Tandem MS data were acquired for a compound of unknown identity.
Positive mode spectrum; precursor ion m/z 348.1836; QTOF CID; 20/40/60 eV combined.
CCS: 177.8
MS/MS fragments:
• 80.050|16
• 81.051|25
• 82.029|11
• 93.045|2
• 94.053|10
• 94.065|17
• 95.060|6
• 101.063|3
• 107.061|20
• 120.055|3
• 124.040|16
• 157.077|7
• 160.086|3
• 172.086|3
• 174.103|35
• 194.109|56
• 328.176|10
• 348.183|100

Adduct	[M+H]+
Formula	C17H22FN5O2
Smiles	Cc1noc(C)c1C(=O)N(C)CC1CC(F)CN1Cc1ncccn1
